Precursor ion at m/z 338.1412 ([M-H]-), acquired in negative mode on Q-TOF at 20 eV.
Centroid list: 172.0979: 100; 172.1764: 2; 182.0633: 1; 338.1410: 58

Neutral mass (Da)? 339.1482
Write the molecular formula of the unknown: C17H22FNO5
Moieties: carboxylic acid; amide; methoxy; benzene ring; aryl fluoride
Structure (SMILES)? COc1ccc(CC(=O)NCC(C(=O)O)C2CCOCC2)cc1F
